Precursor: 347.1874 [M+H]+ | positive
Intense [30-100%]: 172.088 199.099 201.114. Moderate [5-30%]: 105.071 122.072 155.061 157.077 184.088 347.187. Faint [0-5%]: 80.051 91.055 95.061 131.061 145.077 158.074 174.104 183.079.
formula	C21H22N4O
fragments	201.114 C11H13N4+, 199.099 C11H11N4+, 172.088 C10H10N3+
smiles	c1cccc(C(C)CC(=O)N2CCc3nc[nH]c3C2c2cccnc2)c1
instrument	Bruker timsTOF Pro 2
collision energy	40 eV
ccs	179.4
